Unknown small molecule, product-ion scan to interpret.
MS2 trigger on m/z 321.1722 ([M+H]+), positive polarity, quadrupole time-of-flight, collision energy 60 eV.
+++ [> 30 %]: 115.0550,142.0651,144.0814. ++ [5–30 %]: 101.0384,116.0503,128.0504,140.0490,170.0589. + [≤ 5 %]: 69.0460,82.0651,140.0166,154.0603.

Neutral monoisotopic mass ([M+H]+): 321.1722 - 1.0073 = 320.1649 Da
Of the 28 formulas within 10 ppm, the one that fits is C19H20N4O (+3.8 ppm, RDBE 12).
Which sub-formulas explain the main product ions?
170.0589 C11H8NO+, loss of C8H13N3
144.0814 C10H10N+, loss of C9H11N3O
142.0651 C10H8N+, loss of C9H13N3O
140.0490 C10H6N+, loss of C9H15N3O
128.0504 C9H6N+, loss of C10H15N3O
116.0503 C8H6N+, loss of C11H15N3O
69.0460 C3H5N2+, loss of C16H16N2O
Substructures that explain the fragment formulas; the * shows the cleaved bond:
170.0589 *C(=O)c1cc(C)nc2ccccc12
144.0814 *c1cc(C)nc2ccccc12
142.0651 *c1cc(C)nc2ccccc12
140.0490 *c1cc(C)nc2ccccc12
Final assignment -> 4-[4-(1H-imidazol-1-yl)piperidine-1-carbonyl]-2-methylquinoline, C19H20N4O, Cc1cc(C(=O)N2CCC(n3ccnc3)CC2)c2ccccc2n1
